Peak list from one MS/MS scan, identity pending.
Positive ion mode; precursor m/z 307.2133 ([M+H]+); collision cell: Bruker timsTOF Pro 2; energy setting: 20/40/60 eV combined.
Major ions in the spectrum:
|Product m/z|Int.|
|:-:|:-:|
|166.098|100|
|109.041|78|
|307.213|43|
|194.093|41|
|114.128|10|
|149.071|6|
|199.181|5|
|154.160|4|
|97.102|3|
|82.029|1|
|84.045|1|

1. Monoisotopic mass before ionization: 306.2056
2. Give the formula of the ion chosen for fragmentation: C16H27N4O2+
3. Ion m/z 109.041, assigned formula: C5H5N2O+
4. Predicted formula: C16H26N4O2
5. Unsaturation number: 6
6. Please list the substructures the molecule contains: amide; pyrazole
7. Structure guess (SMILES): CC(C)(NC(=O)c1cn[nH]c1C)C(=O)NCC1CCCCC1
